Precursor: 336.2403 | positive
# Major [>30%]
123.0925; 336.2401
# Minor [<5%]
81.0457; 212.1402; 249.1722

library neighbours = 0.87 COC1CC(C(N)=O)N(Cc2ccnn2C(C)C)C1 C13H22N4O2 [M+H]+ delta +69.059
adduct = [M+H]+
formula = C17H29N5O2
smiles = CCCn1cc(CN2CCCN(C(=O)N3CCOCC3)CC2)cn1
name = 1-(morpholine-4-carbonyl)-4-[(1-propyl-1H-pyrazol-4-yl)methyl]-1,4-diazepane
instrument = Bruker timsTOF Pro 2
collision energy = 20 eV
ccs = 183.6
